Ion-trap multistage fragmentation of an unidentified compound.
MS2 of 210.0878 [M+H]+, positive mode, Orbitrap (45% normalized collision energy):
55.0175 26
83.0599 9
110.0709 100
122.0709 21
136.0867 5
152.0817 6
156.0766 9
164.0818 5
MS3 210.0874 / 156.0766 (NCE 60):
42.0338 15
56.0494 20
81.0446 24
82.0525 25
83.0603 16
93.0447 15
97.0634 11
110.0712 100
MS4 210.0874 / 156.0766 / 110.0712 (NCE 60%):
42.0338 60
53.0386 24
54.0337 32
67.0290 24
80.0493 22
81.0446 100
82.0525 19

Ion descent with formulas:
C9H12N3O3+, minus C3H2O gives C6H10N3O2+, minus CH2O2 gives C5H8N3+
formula	C9H11N3O3
smiles	n12nc(C)cc1N(CC(=O)O)C(=O)CC2
